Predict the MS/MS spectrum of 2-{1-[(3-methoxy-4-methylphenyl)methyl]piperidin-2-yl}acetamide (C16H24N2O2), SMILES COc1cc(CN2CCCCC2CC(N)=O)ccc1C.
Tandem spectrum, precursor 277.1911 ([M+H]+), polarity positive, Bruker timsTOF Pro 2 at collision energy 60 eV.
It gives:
ion 77.039: 100 [C6H5+]
ion 91.055: 81 [C7H7+]
ion 135.081: 74 [C9H11O+]
ion 120.057: 64 [C8H8O+]
ion 103.055: 58 [C8H7+]
ion 105.070: 46 [C8H9+]
ion 79.054: 41 [C6H7+]
ion 92.062: 40 [C7H8+]
ion 102.047: 7 [C8H6+]
ion 119.050: 6 [C8H7O+]
ion 84.081: 3 [C5H10N+]
